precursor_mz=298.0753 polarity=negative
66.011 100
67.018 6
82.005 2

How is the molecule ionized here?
[M-H]-
What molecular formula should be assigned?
C13H17NO5S
List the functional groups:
carboxylic acid; sulfonamide; furan
Structure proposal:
CC(C1CC1)N(C1CC1)S(=O)(=O)c1occc1C(=O)O
MS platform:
Orbitrap ID-X
CE:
NCE 60%
